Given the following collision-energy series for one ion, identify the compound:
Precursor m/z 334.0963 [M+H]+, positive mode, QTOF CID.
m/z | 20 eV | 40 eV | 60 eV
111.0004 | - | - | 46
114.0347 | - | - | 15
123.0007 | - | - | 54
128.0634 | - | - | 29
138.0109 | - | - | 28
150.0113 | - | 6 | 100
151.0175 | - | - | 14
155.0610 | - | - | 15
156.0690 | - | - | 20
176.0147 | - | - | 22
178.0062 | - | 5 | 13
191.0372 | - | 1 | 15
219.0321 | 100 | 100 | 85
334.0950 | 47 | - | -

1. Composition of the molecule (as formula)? C16H16ClN3O3
2. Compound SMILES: Cc1nn(-c2ccc(Cl)cc2)cc1C(=O)N1CCC(C(=O)O)C1
